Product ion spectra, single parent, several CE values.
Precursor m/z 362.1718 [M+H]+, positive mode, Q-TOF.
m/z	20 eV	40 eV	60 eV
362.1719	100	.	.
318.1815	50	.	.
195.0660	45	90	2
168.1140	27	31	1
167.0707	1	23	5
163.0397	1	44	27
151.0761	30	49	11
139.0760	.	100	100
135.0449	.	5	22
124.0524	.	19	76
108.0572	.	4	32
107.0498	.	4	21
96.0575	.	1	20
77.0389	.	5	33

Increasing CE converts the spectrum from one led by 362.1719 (C18H24N3O5+) to one led by 139.0760 (C8H11O2+).
Question: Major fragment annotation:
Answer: 318.1815 C17H24N3O3+; 195.0660 C10H11O4+; 168.1140 C8H14N3O+; 167.0707 C9H11O3+; 163.0397 C9H7O3+; 151.0761 C9H11O2+; 139.0760 C8H11O2+; 135.0449 C8H7O2+
Question: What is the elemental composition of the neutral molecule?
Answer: C18H23N3O5
Question: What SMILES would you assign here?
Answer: COc1cc(OC)cc(C(C(=O)O)N2CCCC(c3nc(C)no3)C2)c1
